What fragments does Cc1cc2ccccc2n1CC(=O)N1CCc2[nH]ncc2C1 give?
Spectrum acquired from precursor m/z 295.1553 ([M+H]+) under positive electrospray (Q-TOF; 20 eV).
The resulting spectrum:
S (above 30% of base peak): 144.0813, 295.1558. M (5-30%): 122.0719, 146.0971, 267.1608. W (below 5%): 130.0655, 136.0875, 250.1343.
